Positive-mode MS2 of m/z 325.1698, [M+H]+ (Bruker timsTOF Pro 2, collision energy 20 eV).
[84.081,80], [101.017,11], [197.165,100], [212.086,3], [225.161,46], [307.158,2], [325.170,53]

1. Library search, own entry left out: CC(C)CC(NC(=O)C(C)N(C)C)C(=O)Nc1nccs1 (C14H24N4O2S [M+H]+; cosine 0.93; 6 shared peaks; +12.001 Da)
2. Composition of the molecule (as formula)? C15H24N4O2S
3. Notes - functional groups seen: amide, tertiary amine, pyrrolidine, thiazole
4. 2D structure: CC(C)CC(NC(=O)C1CCCN1C)C(=O)Nc1nccs1
5. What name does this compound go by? 4-methyl-2-{[(2S)-1-methylpyrrolidin-2-yl]formamido}-N-(1,3-thiazol-2-yl)pentanamide
